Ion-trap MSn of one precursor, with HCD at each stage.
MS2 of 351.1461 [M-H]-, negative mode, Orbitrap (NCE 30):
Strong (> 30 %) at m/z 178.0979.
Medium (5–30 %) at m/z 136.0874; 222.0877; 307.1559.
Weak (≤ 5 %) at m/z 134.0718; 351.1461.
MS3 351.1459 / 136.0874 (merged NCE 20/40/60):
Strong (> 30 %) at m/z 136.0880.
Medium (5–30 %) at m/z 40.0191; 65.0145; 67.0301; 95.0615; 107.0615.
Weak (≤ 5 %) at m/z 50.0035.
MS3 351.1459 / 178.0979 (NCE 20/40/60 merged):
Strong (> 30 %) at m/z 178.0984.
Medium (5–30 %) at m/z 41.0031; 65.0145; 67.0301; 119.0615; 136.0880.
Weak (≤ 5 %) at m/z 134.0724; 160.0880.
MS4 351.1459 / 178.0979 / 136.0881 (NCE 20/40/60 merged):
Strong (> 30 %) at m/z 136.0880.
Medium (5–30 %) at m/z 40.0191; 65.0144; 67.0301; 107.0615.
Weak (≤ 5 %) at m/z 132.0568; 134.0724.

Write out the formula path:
C19H19N4O3-, minus C12H9NO3 gives C7H10N3-
C19H19N4O3-, minus C10H7NO2 gives C9H12N3O-, minus C2H2O gives C7H10N3-
FORMULA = C19H20N4O3
SMILES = CC1Cn2nc(C(=O)O)cc2CN1C(=O)CCc1c[nH]c2ccccc12
